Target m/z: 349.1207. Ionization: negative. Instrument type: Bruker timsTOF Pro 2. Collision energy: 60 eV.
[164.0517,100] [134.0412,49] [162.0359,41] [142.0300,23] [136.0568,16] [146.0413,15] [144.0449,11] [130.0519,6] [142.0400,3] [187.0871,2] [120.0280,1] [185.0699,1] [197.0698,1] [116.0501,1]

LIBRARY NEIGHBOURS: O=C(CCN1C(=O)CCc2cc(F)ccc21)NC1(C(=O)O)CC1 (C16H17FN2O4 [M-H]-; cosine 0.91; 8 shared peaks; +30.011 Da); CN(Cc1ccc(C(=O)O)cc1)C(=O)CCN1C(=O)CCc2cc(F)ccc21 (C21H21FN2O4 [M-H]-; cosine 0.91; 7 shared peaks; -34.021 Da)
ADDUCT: [M-H]-
NEUTRAL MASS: 350.1278
FORMULA: C17H19FN2O5
FRAGMENTS: 164.0517 C9H7FNO-; 162.0359 C9H5FNO-; 146.0413 C9H5FN-; 144.0449 C9H6NO-; 142.0300 C9H4NO-; 136.0568 C8H7FN-; 134.0412 C8H5FN-; 130.0519 C5H8NO3-
RDBE: 9
SMILES: O=C(O)C1CN(C(=O)CCN2C(=O)CCc3cc(F)ccc32)CCO1
